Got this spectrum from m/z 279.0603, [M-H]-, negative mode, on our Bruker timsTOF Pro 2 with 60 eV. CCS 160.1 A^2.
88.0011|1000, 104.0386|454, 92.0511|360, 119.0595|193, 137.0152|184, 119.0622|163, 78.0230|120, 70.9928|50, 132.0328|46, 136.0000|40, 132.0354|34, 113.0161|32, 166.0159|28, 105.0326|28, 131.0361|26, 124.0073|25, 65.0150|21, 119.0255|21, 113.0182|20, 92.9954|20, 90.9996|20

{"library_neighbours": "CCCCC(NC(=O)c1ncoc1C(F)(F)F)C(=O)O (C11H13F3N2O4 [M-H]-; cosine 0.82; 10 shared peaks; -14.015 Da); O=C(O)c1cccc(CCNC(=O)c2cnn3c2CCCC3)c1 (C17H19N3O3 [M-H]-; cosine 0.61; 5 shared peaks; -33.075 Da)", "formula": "C10H11F3N2O4", "fragments": "136.0000 C4HF3NO-, 119.0595 C7H7N2-", "rdbe": "5", "smiles": "CCCC(NC(=O)c1ncoc1C(F)(F)F)C(=O)O"}
